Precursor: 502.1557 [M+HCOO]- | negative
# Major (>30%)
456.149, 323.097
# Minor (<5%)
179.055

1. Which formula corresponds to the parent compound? C20H27NO11
2. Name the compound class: Organic oxygen compounds > Organooxygen compounds > Carbohydrates and carbohydrate conjugates
3. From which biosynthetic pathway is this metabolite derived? Amino acids and Peptides; Amino acid glycosides; Cyanogenic glycosides
4. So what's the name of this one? amygdalin
5. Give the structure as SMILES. N#CC(OC1OC(COC2OC(CO)C(O)C(O)C2O)C(O)C(O)C1O)c1ccccc1
6. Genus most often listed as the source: Prunus
7. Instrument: Orbitrap ID-X
8. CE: NCE 15
